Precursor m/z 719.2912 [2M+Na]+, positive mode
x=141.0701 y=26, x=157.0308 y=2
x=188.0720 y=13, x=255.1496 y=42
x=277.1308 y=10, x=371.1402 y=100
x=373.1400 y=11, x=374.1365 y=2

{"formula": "C18H24N2O3S", "smiles": "CCS(=O)(=O)CC(C)N(C)C(=O)NCc1cccc2ccccc12", "instrument": "Bruker timsTOF Pro 2", "collision_energy": "60 eV", "ccs": "246.3"}
